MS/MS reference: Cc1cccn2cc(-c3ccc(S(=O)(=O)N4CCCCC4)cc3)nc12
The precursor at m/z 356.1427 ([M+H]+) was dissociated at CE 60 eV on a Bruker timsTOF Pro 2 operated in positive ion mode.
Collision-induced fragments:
mz:92.0498 ab:6, mz:180.0809 ab:4, mz:181.0806 ab:3, mz:182.0847 ab:2, mz:193.0761 ab:2 <C13H9N2+>, mz:206.0844 ab:6 <C14H10N2+>, mz:207.0926 ab:51 <C14H11N2+>, mz:208.1003 ab:100 <C14H12N2+>
